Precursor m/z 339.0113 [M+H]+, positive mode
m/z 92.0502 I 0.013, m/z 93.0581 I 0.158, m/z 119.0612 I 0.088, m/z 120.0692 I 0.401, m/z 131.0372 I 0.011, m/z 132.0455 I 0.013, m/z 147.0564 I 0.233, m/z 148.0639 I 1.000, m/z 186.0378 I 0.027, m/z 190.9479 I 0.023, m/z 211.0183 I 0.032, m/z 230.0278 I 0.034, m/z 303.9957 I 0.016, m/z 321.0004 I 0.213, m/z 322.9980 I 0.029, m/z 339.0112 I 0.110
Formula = C13H10N2O5S2
Neutral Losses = H2O (water) to 321.0004
Smiles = O=C(O)c1cc(S(=O)(=O)Nc2cccc3c2C(=O)NC3)cs1
Instrument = Bruker timsTOF Pro 2
Collision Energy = stepped 20/40/60 eV
Ccs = 169.6
